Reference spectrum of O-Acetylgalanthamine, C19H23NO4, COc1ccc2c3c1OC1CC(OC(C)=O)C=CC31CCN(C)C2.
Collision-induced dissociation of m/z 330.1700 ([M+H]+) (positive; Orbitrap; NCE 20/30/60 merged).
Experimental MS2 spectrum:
dominant (> 30 %): [198.0675, 213.0909, 270.1487, 330.1695]
intermediate (5–30 %): [44.0494, 58.0650, 166.0777, 181.0647, 181.1011, 182.0726, 183.0441, 185.0960, 209.0960, 225.0911, 231.1016, 288.1594]
